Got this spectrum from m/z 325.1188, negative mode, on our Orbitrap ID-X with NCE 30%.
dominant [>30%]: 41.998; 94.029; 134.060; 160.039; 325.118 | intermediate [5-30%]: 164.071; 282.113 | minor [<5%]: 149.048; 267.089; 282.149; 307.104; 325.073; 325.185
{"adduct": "[M-H]-", "formula": "C18H18N2O4", "precursor_ion": "C18H17N2O4-", "fragments": "164.071 C9H10NO2-, 160.039 C9H6NO2-, 134.060 C8H8NO-, 94.029 C5H4NO-, 41.998 CNO-", "smiles": "COc1cc(=O)n2c(c1C(=O)Nc1ccc(C(C)=O)cc1)CCC2"}
